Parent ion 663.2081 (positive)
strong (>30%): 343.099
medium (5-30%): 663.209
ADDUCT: [2M+Na]+
FORMULA: C15H14F2N4O2
INSTRUMENT: Bruker timsTOF Pro 2
COLLISION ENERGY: 20 eV
CCS: 243.7
